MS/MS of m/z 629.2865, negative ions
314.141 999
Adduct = [2M-H]-
Formula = C18H21NO4
Precursor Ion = C36H41N2O8-
Fragments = 314.141 C18H20NO4-
Instrument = Bruker timsTOF Pro 2
Collision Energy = 20 eV
Ccs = 243.6
